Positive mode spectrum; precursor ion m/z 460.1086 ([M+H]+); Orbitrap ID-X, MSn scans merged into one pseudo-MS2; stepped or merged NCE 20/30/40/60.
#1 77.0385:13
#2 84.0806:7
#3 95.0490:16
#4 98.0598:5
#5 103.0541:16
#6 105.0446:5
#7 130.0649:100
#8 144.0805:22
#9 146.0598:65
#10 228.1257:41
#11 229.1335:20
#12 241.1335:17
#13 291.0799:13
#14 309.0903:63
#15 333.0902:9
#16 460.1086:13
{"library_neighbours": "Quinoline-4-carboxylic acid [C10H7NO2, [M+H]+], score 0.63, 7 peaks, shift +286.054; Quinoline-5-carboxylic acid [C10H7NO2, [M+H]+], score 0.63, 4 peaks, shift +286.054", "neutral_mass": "459.1020", "formula": "C22H22ClN3O4S", "fragments": "229.1335 C14H17N2O+, 130.0649 C9H8N+, 95.0490 C6H7O+", "smiles": "O=C(CS(=O)(=O)c1cn(CC(=O)N2CCCC2)c2ccccc12)Nc1cccc(Cl)c1"}
